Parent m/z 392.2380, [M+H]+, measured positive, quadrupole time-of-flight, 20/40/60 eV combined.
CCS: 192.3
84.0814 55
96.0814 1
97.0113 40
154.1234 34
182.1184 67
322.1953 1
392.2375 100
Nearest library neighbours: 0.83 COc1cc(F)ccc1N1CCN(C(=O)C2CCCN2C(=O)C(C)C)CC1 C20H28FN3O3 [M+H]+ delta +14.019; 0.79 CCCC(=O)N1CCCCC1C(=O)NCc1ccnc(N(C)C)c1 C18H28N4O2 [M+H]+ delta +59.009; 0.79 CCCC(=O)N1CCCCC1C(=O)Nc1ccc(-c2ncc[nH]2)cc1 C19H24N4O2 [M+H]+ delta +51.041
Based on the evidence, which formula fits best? C21H33N3O2S
Translate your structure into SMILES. CC(C)C(=O)N1CCCCC1C(=O)NCC1CCCN(Cc2cccs2)C1
